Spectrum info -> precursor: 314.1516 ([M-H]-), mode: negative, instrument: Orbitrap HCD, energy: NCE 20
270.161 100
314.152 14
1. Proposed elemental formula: C17H21N3O3
2. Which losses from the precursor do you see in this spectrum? CO2 (carbon dioxide) to 270.161
3. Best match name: 2-{[methyl(1-phenylpiperidin-3-yl)amino]methyl}-1,3-oxazole-4-carboxylic acid
4. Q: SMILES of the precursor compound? CN(Cc1nc(C(=O)O)co1)C1CCCN(c2ccccc2)C1
